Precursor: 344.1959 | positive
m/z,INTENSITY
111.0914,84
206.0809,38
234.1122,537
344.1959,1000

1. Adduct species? [M+H]+
2. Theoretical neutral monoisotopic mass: 343.1896
3. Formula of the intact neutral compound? C19H25N3O3
4. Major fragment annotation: 234.1122 C13H16NO3+, 206.0809 C11H12NO3+, 111.0914 C6H11N2+
5. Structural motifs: ester; ketone; pyrazole
6. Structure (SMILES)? CCOC(=O)C1=C(C)NC2=C(C(=O)CCC2)C1c1cnn(CC)c1C
7. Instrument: Orbitrap ID-X
8. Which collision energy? NCE 20
